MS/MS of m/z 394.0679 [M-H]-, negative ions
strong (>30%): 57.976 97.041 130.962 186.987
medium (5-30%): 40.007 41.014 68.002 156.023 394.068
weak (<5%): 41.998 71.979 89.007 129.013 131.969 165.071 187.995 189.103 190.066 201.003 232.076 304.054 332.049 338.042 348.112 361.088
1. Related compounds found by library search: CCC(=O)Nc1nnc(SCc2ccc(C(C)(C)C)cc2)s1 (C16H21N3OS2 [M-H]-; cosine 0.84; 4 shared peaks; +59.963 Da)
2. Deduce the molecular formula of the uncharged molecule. C20H17N3O2S2
3. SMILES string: c1cccc2c1-c1ccc(C(=O)CSc3nnc(NC(=O)CC)s3)cc1C2
4. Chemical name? N-(5-{[2-(9H-fluoren-2-yl)-2-oxoethyl]sulfanyl}-1,3,4-thiadiazol-2-yl)propanamide
5. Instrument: Orbitrap ID-X, MSn scans merged into one pseudo-MS2
6. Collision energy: stepped or merged NCE 20/30/40/60
